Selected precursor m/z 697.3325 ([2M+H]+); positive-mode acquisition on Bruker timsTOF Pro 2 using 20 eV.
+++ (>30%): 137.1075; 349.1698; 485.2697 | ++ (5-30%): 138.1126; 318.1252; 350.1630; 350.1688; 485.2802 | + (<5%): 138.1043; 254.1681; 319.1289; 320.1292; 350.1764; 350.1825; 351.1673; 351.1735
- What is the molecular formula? C17H24N4O2S
- Give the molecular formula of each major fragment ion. 137.1075 C8H13N2+
- Substructure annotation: aniline nitrogen; sulfonamide; benzene ring; pyrazole
- Annotated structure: CNS(=O)(=O)c1ccc2c(c1)CCN2Cc1c[nH]nc1C(C)(C)C
